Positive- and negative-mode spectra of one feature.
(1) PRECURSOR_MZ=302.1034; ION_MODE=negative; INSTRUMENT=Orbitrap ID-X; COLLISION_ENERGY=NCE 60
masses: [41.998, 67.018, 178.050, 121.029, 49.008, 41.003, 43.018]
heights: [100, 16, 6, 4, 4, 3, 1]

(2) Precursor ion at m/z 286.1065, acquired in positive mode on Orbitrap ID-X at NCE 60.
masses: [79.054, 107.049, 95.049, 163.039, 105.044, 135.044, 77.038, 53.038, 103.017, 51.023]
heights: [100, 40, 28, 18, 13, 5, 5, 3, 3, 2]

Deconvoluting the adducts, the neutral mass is 303.1107 from 302.1034 as [M-H]-, 303.1098 from 286.1065 as [M+H-H2O]+.
Assigned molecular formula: C16H17NO5. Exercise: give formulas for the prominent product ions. from the [M-H]- precursor, 67.018 C4H3O-, 49.008 C4H-, 41.998 CNO-, 41.003 C2HO-. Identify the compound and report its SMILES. COC(=O)c1ccc(C(=O)NCCC(O)c2ccco2)cc1.
